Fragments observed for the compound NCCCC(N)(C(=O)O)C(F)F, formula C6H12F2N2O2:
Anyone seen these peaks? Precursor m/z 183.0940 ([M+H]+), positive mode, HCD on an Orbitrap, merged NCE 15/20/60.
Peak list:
m/z	relative abundance
53.0385	5
69.0571	5
70.0649	7
73.0446	13
80.0493	17
100.0555	13
120.0618	85
165.0837	6
166.0676	100
183.0943	15
